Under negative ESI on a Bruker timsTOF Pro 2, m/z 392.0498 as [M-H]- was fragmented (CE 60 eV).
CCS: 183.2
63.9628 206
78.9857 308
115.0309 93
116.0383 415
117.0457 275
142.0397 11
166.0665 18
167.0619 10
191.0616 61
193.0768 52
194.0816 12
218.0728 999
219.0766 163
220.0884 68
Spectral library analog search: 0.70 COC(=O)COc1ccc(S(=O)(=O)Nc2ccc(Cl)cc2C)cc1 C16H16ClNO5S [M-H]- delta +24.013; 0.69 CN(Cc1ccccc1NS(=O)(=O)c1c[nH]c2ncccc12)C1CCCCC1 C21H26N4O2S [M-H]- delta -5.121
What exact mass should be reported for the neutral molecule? 393.0565
Formula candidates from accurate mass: C15H15N5O4S2 (+1.3 ppm), C13H18ClFN5O2PS (-5.2 ppm), C18H17ClFN3S2 (+8.7 ppm); 193 CHNOPSFCl formulas within 10 ppm
Formula: C15H15N5O4S2
Deduce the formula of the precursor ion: C15H14N5O4S2-
Major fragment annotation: 78.9857 CH3O2S-; 63.9628 O2S-
What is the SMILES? CS(=O)(=O)Cc1ccccc1NS(=O)(=O)c1cccc(-n2cnnn2)c1
Chemical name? N-[2-(methanesulfonylmethyl)phenyl]-3-(1H-1,2,3,4-tetrazol-1-yl)benzene-1-sulfonamide
